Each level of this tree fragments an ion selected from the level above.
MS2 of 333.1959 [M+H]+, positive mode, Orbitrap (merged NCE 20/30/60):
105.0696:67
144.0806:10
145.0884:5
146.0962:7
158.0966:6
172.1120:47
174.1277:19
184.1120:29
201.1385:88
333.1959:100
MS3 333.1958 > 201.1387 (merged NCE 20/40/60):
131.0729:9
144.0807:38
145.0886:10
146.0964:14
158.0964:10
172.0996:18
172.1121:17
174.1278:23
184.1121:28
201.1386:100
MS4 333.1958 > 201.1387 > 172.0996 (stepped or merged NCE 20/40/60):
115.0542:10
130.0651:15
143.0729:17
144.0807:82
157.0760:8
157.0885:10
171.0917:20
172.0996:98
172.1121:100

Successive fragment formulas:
C22H25N2O+ -(C9H8O)-> C13H17N2+ -(C2H5)-> C11H12N2+
formula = C22H24N2O
name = 1-(1-ETHYL-1,3,4,6-TETRAHYDRO-5H-AZEPINO[5,4,3-CD]INDOL-5-YL)-2-(2-METHYLPHENYL)-1-ETHANONE
smiles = CCn1cc2c3c(cccc31)CN(C(=O)Cc1ccccc1C)CC2
